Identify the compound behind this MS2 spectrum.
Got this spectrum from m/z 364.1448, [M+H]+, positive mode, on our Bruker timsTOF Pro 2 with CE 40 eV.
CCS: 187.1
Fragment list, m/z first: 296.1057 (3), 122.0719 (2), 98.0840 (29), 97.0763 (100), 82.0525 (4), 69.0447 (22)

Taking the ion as [M+H]+, the neutral mass is 364.1448 - 1.0073 = 363.1375 Da.
My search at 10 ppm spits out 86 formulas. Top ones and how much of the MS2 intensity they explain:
C24H17N3O +1.0 ppm, 100%
C16H21N5O3S +2.8 ppm, 100%
C14H23F2N5S2 +3.4 ppm, 100%
C12H21N5O8 -4.1 ppm, 100%
C19H17F4N3 +4.6 ppm, 100%
Explained-intensity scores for C16H21N5O3S and C24H17N3O are indistinguishable; the molecular formula is C16H21N5O3S (+2.8 ppm, RDBE 9).
Explained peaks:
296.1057 C13H18N3O3S+, loss of C3H4N2
98.0840 C5H10N2+, loss of C11H12N3O3S
97.0763 C5H9N2+, loss of C11H13N3O3S
82.0525 C4H6N2+, loss of C12H16N3O3S
69.0447 C3H5N2+, loss of C13H17N3O3S
Observed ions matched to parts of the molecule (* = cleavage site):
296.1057 *C1CN(S(=O)(=O)c2ccc(C(=O)NC)cc2)CCN1C
98.0840 *C1CN(*)CCN1C
97.0763 *C1CN(*)CCN1C
82.0525 *C(*)c1ncc[nH]1
Our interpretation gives 4-{[3-(1H-imidazol-2-yl)-4-methylpiperazin-1-yl]sulfonyl}-N-methylbenzamide (C16H21N5O3S): C1C(c2ncc[nH]2)N(C)CCN1S(=O)(=O)c1ccc(C(=O)NC)cc1
